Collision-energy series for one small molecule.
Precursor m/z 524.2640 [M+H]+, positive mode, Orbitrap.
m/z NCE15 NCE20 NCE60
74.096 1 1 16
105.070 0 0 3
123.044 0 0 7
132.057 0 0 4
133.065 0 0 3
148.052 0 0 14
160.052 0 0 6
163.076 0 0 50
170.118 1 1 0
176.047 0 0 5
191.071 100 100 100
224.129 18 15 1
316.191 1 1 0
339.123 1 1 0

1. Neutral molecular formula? C30H37NO7
2. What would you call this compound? TML-6
3. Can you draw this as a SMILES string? C(C)N(CC)C(=O)CC(C)(C(=O)C=Cc1ccc(OC)c(OC)c1)C(=O)C=Cc1ccc(OC)c(OC)c1
